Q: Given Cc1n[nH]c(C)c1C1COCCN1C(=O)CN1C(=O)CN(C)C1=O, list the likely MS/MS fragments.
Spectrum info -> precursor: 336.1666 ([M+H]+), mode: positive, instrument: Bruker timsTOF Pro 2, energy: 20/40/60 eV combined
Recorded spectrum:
mz	norm. int.	ion
97.0401	2	C4H5N2O+
97.0764	3	C5H9N2+
99.0556	46	C4H7N2O+
110.0837	3	C6H10N2+
127.0508	33	C5H7N2O2+
139.0873	19	C7H11N2O+
154.0612	5	C6H8N3O2+
155.0457	4	C6H7N2O3+
198.0882	100	C8H12N3O3+
240.0989	4	C10H14N3O4+
336.1670	19	C15H22N5O4+
Collision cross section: 170.0
